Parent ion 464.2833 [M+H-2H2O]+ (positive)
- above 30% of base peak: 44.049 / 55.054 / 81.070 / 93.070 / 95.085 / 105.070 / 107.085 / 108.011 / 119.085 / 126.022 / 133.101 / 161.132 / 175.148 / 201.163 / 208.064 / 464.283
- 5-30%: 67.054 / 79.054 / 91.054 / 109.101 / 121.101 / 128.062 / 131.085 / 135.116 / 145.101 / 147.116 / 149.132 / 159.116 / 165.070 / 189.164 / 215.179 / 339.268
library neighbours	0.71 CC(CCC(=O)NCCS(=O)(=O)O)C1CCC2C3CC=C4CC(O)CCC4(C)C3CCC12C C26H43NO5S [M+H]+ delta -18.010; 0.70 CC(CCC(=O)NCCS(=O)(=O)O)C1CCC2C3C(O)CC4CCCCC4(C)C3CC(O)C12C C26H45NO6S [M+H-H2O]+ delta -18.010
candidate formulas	C26H45NO6S (+0.8 ppm), C19H40ClF2N9O2 (+2.0 ppm), C27H47ClNO3P (-2.1 ppm), C35H37N3 (-3.2 ppm), C23H44ClF2N3O4 (-3.4 ppm); 51 CHNOPSFCl formulas within 5 ppm
formula	C26H45NO6S
fragments	201.163 C15H21+; 126.022 C2H8NO3S+; 81.070 C6H9+
class	Lipids and lipid-like molecules > Steroids and steroid derivatives > Bile acids, alcohols and derivatives
np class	Terpenoids > Steroids > Cholane steroids
name	Taurodeoxycholic acid
smiles	CC(CCC(=O)NCCS(=O)(=O)O)C1CCC2C3CCC4CC(O)CCC4(C)C3CC(O)C12C
main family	Hominidae
instrument	Orbitrap ID-X, MSn scans merged into one pseudo-MS2
collision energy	merged NCE 20/30/40/60
